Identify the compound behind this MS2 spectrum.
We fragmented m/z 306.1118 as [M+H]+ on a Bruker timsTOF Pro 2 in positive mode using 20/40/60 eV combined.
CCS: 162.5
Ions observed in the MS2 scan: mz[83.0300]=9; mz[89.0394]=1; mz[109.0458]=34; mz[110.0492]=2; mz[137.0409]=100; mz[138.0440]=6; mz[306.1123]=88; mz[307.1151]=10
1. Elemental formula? C14H15F4NO2
2. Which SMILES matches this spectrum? Cc1ccc(F)c(C(=O)N2CCC(O)(C(F)(F)F)CC2)c1
